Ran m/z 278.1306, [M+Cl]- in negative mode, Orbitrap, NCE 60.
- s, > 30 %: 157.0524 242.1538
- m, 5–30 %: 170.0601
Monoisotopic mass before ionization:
243.1623
Formula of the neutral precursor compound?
C16H21NO
Assign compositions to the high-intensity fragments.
242.1538 C16H20NO-; 170.0601 C11H8NO-; 157.0524 C10H7NO-
Which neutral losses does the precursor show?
ClH (hydrogen chloride) to 242.1538
State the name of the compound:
2-heptylquinolin-4(1H)-one
SMILES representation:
CCCCCCCc1cc(=O)c2ccccc2[nH]1
Taxonomic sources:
Ruta graveolens, Pseudomonas aeruginosa
